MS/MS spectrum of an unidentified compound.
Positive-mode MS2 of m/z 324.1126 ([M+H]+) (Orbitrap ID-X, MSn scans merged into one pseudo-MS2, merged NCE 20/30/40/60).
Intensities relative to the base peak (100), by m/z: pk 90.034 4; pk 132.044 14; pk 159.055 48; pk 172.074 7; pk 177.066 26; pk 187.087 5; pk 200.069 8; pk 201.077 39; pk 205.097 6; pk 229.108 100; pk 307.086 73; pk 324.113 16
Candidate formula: C13H17N5O3S
Structure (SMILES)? CCOc1ccc2nc(NC(N)=NS(C)(=O)=O)nc(C)c2c1
Molecule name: N-{amino[(6-ethoxy-4-methyl-2-quinazolinyl)amino]methylene}methanesulfonamide
